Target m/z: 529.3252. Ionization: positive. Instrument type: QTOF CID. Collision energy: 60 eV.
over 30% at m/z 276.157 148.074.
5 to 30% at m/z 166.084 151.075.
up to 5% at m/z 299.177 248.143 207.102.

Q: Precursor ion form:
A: [2M+Na]+
Q: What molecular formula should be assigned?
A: C14H23NO3
Q: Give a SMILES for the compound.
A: CC(CN(C(=O)C1CCCCC1)C1CC1)C(=O)O
